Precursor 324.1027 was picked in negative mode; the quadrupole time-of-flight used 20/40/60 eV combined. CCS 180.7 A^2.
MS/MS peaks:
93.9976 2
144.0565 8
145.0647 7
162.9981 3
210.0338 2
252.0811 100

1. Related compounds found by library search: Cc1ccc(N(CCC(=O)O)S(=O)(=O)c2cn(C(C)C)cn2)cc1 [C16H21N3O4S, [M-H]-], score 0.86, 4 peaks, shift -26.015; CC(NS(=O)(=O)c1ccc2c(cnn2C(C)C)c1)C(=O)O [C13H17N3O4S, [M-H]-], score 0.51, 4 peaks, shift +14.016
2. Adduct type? [M-H]-
3. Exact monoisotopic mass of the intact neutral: 325.1096
4. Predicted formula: C14H19N3O4S
5. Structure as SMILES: CC(C)n1ncc2cc(S(=O)(=O)N(C)CCC(=O)O)ccc21
